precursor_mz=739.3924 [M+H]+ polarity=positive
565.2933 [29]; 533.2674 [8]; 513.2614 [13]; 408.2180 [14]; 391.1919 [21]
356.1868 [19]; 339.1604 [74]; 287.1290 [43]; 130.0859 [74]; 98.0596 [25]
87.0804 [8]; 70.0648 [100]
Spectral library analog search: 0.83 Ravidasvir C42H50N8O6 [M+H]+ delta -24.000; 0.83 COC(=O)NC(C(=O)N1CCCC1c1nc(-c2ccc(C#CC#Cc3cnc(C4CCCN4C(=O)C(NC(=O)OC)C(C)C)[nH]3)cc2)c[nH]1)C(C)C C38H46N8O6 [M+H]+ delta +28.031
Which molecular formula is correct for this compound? C40H50N8O6
DBE: 20
What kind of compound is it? Amino acids, peptides, and analogues
Which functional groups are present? amide, methoxy, carbamate, benzene ring, pyrrolidine, imidazole
Predicted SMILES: COC(=O)NC(C(=O)N1CCCC1c1ncc(-c2ccc(-c3ccc(-c4cnc(C5CCCN5C(=O)C(NC(=O)OC)C(C)C)[nH]4)cc3)cc2)[nH]1)C(C)C
State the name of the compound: Daclatasvir
Instrument: Orbitrap ID-X
Which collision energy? NCE 45%
